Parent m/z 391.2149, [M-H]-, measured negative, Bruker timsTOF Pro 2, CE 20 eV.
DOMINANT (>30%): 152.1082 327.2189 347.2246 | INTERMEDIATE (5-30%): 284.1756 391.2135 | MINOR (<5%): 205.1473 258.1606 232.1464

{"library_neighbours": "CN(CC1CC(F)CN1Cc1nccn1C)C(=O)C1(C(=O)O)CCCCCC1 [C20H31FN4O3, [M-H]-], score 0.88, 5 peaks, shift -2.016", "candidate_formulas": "C20H29FN4O3 (-0.5 ppm), C19H33FO7 (+2.9 ppm), C12H28N10O5 (-5.7 ppm); 55 CHNOPSFCl formulas within 10 ppm", "formula": "C20H29FN4O3", "fragments": "347.2246 C19H28FN4O-, 327.2189 C19H27N4O-, 152.1082 C9H14NO-", "rdbe": "8", "groups": "carboxylic acid; amide; tertiary amine; pyrrolidine; pyrazole", "smiles": "CN(CC1CC(F)CN1Cc1cnn(C)c1)C(=O)C1(C(=O)O)CC2CCC1C2"}
